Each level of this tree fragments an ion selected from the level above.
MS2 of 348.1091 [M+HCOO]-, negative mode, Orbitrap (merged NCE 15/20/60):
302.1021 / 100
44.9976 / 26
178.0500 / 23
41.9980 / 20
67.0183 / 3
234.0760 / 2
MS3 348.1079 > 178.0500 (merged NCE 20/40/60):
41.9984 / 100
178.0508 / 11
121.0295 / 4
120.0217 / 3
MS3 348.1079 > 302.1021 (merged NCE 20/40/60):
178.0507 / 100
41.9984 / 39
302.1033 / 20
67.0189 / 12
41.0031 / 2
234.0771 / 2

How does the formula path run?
C17H18NO7- -(C8H10O4)-> C9H8NO3-
C17H18NO7- -(CH2O2)-> C16H16NO5-
1. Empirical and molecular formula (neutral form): C16H17NO5
2. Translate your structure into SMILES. COC(=O)c1ccc(C(=O)NCCC(O)c2ccco2)cc1
